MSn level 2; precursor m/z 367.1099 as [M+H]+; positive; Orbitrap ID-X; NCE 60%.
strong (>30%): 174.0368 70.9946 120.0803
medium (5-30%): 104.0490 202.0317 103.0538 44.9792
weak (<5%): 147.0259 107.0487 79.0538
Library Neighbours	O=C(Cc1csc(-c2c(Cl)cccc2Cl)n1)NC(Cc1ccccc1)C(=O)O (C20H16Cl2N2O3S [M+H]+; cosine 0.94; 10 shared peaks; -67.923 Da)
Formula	C20H18N2O3S
Fragments	202.0317 C11H8NOS+, 174.0368 C10H8NS+, 120.0803 C8H10N+, 103.0538 C8H7+
Smiles	O=C(Cc1csc(-c2ccccc2)n1)NC(Cc1ccccc1)C(=O)O
